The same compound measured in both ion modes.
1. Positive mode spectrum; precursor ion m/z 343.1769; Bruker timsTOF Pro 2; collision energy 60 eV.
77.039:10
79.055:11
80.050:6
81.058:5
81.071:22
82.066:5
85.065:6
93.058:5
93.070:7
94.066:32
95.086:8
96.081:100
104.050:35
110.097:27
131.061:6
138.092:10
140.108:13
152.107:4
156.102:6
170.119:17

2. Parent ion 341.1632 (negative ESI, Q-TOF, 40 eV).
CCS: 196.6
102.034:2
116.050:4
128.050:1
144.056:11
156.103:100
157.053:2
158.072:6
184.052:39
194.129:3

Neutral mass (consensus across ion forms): 342.1696 from 343.1769 as [M+H]+, 342.1705 from 341.1632 as [M-H]-
Which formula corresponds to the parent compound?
C18H22N4O3
What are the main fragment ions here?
from the [M+H]+ precursor, 110.097 C7H12N+; 104.050 C7H6N+; 96.081 C6H10N+; 94.066 C6H8N+; 81.071 C6H9+
Structure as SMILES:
n1cn(CC(=O)N2CCCC(CCC(=O)O)C2)nc1-c1ccccc1
